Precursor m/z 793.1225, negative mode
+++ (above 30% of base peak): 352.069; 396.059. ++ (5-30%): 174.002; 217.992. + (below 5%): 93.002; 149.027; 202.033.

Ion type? [2M-H]-. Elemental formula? C17H19NO6S2. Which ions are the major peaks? 352.069 C16H18NO4S2-; 217.992 C10H4NO3S-; 174.002 C9H4NOS-. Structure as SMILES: CC(C(=O)Nc1ccc2sc(C(=O)O)cc2c1)S(=O)(=O)C1CCOCC1. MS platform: Bruker timsTOF Pro 2. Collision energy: stepped 20/40/60 eV. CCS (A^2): 277.9.
